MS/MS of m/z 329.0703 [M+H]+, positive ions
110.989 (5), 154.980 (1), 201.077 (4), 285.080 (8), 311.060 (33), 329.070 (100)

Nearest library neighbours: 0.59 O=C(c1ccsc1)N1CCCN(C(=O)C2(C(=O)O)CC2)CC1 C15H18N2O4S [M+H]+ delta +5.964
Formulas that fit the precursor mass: C15H12N4O3S (0.0 ppm), C6H16Cl2F2N6O3 (+0.4 ppm), C9H17ClF4N2O2S (-1.6 ppm); 47 CHNOPSFCl formulas within 5 ppm
Composition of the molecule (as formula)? C15H12N4O3S
Major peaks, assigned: 311.060 C15H11N4O2S+, 285.080 C14H13N4OS+, 110.989 C5H3OS+
Losses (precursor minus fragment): H2O (water) to 311.060, CO2 (carbon dioxide) to 285.080
Proposed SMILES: Cc1nc(-c2cccc(NC(=O)c3ccc(C(=O)O)s3)c2)n[nH]1
Instrument: Orbitrap ID-X
Which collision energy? 20% (normalized)
